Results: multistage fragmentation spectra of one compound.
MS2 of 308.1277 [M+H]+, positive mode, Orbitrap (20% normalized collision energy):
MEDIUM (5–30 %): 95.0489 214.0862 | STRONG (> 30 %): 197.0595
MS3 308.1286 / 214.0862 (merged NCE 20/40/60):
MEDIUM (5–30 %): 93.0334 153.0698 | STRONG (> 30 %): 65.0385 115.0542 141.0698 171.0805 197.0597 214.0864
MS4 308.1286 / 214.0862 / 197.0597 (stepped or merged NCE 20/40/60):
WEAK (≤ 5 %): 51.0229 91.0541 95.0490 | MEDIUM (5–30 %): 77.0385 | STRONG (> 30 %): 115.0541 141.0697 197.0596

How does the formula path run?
C19H18NO3+, minus C6H6O gives C13H12NO2+, minus H3N gives C13H9O2+
Q: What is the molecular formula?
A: C19H17NO3
Q: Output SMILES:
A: c1ccc(Oc2ccc(C(=O)NCCc3ccoc3)cc2)cc1
